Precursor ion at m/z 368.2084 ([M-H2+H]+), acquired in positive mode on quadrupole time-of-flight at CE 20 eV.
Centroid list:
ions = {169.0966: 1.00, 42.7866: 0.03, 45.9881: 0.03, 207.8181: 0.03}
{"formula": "C20H27N5O2", "precursor_ion": "C20H26N5O2+", "fragments": "169.0966 C8H13N2O2+", "smiles": "C(=O)(NCC(=O)N1CCCCC1)N1CCN(c2cccc3[nH]ccc23)CC1"}
